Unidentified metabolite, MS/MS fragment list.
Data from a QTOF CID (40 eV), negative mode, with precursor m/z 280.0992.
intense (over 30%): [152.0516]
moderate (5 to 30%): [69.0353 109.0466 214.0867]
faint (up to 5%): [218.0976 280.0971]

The [M-H]- assignment implies a neutral mass of 280.0992 + 1.0073 = 281.1065 Da.
Accurate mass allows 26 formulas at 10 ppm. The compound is C14H16FNO4 (+0.5 ppm, 7 rings plus double bonds).
Product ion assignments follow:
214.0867 C13H12NO2-, loss of CH3FO2
152.0516 C8H7FNO-, loss of C6H8O3
109.0466 C7H6F-, loss of C7H9NO4
69.0353 C4H5O-, loss of C10H10FNO3
Bond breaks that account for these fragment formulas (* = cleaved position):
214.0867 *c1ccc(C(=O)N2CCC(*)(O)CC2)c(C)c1
152.0516 *N(*)C(=O)c1ccc(F)cc1C
109.0466 *c1ccc(F)cc1C
The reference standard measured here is 1-(4-fluoro-2-methylbenzoyl)-4-hydroxypiperidine-4-carboxylic acid, C14H16FNO4, Cc1cc(F)ccc1C(=O)N1CCC(O)(C(=O)O)CC1.
